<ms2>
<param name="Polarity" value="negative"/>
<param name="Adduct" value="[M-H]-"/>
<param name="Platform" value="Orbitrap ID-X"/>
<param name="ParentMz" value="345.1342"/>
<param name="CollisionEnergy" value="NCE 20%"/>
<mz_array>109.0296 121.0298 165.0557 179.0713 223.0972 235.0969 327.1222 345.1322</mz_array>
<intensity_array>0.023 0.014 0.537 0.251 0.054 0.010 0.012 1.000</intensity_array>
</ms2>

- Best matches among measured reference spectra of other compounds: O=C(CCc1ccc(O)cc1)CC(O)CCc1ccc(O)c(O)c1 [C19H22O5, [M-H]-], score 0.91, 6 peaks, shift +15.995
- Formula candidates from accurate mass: C19H22O6 (-0.5 ppm), C10H24F2N6OS2 (-1.8 ppm), C11H20FN8O2P (-4.7 ppm); 37 CHNOPSFCl formulas within 5 ppm
- Formula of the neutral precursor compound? C19H22O6
- Calc. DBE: 9
- Ontology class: Linear diarylheptanoids
- Structure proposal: O=C(CCc1ccc(O)c(O)c1)CCC(O)Cc1ccc(O)c(O)c1
